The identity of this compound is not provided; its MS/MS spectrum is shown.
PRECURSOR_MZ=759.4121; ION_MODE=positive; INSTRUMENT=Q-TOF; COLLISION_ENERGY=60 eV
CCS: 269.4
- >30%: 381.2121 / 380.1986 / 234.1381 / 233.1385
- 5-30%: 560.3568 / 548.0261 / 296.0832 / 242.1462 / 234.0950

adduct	[2M+H]+
formula	C21H25N5O2
smiles	c1nc(N2CCOCC2)cc(N2CCN(C(=O)C3Cc4ccccc43)CC2)n1
